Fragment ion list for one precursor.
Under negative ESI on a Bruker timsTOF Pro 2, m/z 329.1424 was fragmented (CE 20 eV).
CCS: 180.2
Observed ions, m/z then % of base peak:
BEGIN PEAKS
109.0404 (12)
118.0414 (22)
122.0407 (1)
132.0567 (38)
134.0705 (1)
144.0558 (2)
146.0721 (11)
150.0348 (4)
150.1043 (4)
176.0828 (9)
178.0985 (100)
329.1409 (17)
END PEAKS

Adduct [M-H]- -> M = 329.1424 + 1.0073 = 330.1497 Da
Mass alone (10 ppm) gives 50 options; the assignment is C17H19FN4O2, error +1.4 ppm, RDBE 10.
Breaking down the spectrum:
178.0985 C9H12N3O-, loss of C8H6FNO
176.0828 C9H10N3O-, loss of C8H8FNO
146.0721 C8H8N3-, loss of C9H10FNO2
132.0567 C7H6N3-, loss of C10H12FNO2
118.0414 C6H4N3-, loss of C11H14FNO2
Here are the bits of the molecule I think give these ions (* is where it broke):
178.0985 *Nc1cccnc1N1CCOCC1
176.0828 *Nc1cccnc1N1CCOCC1
Confirmed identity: 3-[(3-fluorophenyl)methyl]-1-[2-(morpholin-4-yl)pyridin-3-yl]urea, C17H19FN4O2, O=C(NCc1cccc(F)c1)Nc1cccnc1N1CCOCC1
